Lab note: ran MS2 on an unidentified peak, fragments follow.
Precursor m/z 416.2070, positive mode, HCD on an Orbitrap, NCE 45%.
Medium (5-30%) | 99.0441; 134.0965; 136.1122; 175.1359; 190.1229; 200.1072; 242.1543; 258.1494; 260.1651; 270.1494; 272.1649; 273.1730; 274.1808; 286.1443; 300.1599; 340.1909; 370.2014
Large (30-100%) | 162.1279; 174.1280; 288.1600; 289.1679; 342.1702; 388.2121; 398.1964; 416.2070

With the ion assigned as [M+H]+, the free molecule has mass 416.2070 - 1.0073 = 415.1997.
Searched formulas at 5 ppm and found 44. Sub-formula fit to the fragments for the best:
C23H29NO6 +0.6 ppm, 100%
C16H29N7O4S -1.1 ppm, 100%
C17H30N5O5P +3.1 ppm, 96%
C16H26FN7O5 +4.3 ppm, 100%
Tie-break: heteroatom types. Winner C23H29NO6 (+0.6 ppm, RDBE 10); runner-up C16H29N7O4S needs more element kinds.
Annotated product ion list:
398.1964 C23H28NO5+, loss of water (H2O)
388.2121 C22H30NO5+, loss of carbon monoxide (CO)
342.1702 C20H24NO4+, loss of C3H6O2 (methyl acetate or propionic acid)
289.1679 C17H23NO3+, loss of C6H7O3
288.1600 C17H22NO3+, loss of C6H8O3
174.1280 C12H16N+, loss of C11H14O6
162.1279 C11H16N+, loss of C12H14O6
Possible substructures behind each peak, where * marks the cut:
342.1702 *CC(*)C1CCC23C(=C(C)C(=O)C24OC(=O)C(C)=C4OC)CCCCN13
289.1679 *C(=O)C(C)=C1CCCCN2C(C3CC(C)C(=O)O3)CCC12*
288.1600 *C(=O)C(C)=C1CCCCN2C(C3CC(C)C(=O)O3)CCC12*
Biosynthetic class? Alkaloids; Ornithine alkaloids; Stemona alkaloids
Genus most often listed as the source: Stemona
Top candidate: Protostemotinine, C23H29NO6, SMILES COC1=C(C)C(=O)OC12C(=O)C(C)=C1CCCCN3C(C4CC(C)C(=O)O4)CCC132
